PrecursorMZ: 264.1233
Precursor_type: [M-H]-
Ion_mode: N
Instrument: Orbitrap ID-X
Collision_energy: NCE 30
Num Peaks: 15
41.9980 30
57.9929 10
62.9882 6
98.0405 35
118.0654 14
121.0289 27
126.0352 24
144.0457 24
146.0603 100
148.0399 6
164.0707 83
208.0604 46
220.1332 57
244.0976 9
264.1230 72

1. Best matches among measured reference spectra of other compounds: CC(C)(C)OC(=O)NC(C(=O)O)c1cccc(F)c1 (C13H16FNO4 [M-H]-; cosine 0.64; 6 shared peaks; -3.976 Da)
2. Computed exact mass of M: 265.1314
3. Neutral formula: C14H19NO4
4. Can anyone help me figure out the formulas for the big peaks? 220.1332 C13H18NO2-; 164.0707 C9H10NO2-; 146.0603 C9H8NO-
5. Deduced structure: CC(NC(=O)OC(C)(C)C)c1ccc(C(=O)O)cc1
